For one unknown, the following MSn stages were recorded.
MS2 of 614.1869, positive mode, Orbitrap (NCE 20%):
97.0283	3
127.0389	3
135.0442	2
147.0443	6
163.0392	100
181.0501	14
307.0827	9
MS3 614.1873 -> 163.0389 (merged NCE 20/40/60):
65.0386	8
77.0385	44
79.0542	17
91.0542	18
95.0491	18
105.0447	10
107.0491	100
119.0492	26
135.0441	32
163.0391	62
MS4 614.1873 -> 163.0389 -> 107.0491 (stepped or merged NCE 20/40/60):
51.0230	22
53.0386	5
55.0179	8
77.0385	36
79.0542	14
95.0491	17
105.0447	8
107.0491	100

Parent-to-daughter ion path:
C30H32NO13+ -(C21H25NO10)-> C9H7O3+ -(C2O2)-> C7H7O+
1. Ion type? [M+NH4]+
2. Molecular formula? C30H28O13
3. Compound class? Lipids and lipid-like molecules > Saccharolipids
4. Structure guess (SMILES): O=C1C=CC(O)(C=CC(=O)OCC2OC(Oc3ccc(O)cc3)C(O)C(OC(=O)C=CC3(O)C=CC(=O)C=C3)C2O)C=C1
